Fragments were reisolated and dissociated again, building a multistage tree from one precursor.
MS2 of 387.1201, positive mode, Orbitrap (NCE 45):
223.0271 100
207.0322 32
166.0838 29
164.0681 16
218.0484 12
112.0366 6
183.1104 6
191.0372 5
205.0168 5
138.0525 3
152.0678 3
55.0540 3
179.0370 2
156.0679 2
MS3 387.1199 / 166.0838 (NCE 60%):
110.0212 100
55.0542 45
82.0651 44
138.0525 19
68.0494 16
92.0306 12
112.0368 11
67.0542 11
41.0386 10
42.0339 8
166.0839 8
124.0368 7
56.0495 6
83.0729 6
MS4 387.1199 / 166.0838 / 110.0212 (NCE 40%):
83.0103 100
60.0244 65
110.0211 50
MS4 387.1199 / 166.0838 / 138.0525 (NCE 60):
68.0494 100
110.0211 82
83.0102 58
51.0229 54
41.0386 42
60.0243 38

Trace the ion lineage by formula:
C17H19ClF3N4O+, minus C10H8ClN3O gives C7H11F3N+, minus C4H8 gives C3H3F3N+
C17H19ClF3N4O+, minus C10H8ClN3O gives C7H11F3N+, minus C2H4 gives C5H7F3N+
The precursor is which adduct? [M+H]+
Formula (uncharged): C17H18ClF3N4O
Inferred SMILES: Clc1ccccc1-c1cc(C(=O)NCC2CCN(CC(F)(F)F)C2)[nH]n1
